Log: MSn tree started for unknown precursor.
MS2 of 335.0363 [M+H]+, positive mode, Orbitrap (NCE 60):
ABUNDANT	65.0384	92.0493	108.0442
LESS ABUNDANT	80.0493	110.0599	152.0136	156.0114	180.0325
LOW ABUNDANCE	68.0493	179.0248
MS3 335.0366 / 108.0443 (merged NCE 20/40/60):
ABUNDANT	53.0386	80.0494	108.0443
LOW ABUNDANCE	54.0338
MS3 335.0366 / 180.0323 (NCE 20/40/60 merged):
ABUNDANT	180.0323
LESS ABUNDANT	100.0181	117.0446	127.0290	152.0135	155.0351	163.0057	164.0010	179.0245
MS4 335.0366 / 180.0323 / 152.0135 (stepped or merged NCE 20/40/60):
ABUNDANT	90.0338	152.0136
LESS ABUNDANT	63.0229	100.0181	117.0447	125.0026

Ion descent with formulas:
C14H12ClN4O2S+, minus C6H5NO2S gives C8H7ClN3+, minus CH2N gives C7H5ClN2+
Formula	C14H11ClN4O2S
Name	Chlorsulfaquinoxaline
Smiles	n1c(NS(=O)(=O)c2ccc(N)cc2)cnc2c(Cl)cccc12
